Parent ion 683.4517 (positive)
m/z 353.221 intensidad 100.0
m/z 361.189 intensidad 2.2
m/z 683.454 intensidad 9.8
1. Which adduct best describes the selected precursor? [2M+Na]+
2. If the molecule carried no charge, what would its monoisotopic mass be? 330.2307
3. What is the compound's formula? C20H30N2O2
4. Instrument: Bruker timsTOF Pro 2
5. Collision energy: stepped 20/40/60 eV
6. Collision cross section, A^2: 259.4
